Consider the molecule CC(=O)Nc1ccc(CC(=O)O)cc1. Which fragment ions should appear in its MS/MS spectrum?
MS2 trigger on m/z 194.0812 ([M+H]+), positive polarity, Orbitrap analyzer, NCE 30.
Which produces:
M/Z | Height
106.0647 | 100
148.0752 | 21
194.0807 | 3
152.0702 | 2
